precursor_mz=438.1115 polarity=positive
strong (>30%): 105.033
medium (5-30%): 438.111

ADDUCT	[M+H]+
FORMULA	C22H19N3O5S
SMILES	COc1cc(NC2=NS(=O)(=O)c3ccccc32)c(OC)cc1NC(=O)c1ccccc1
INSTRUMENT	Orbitrap ID-X
COLLISION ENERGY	NCE 20
